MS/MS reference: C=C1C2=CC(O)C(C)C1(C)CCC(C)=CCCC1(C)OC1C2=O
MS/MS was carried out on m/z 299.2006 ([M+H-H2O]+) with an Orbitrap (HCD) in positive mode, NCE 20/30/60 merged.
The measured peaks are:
67.0540   13
81.0697   14
91.0540   16
93.0696   13
95.0854   21
105.0696   21
119.0855   22
145.1012   14
173.1327   22
253.1956   15
281.1908   24
299.2015   100
